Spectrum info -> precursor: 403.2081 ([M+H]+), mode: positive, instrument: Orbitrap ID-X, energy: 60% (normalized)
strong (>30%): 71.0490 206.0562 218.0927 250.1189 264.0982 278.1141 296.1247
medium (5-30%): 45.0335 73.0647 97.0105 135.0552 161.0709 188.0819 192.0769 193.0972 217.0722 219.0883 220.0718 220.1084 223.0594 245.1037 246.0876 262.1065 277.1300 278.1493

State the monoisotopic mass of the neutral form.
402.2016
The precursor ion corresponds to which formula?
C19H27N6O4+
m/z 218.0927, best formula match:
C11H12N3O2+
Assigned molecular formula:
C19H26N6O4
Propose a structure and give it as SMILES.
COCCCn1c(C(=O)NCCCn2ccnc2)cc2c(=O)n(C)c(=O)n(C)c21
